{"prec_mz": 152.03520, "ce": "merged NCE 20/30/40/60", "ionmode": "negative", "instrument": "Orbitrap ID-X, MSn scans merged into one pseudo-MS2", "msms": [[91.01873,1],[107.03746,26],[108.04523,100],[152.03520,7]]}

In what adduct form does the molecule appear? [M-H]-. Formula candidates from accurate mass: C5H9F2NS (+0.7 ppm), C7H7NO3 (-0.8 ppm). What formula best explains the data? C7H7NO3. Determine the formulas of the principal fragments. 108.04523 C6H6NO-; 107.03746 C6H5NO-. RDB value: 5. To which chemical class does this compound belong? Benzene and substituted derivatives / Benzoic acids and derivatives. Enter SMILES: Nc1cc(C(=O)O)ccc1O. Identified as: 3-Amino-4-hydroxybenzoic acid. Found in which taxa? Streptomyces griseus.
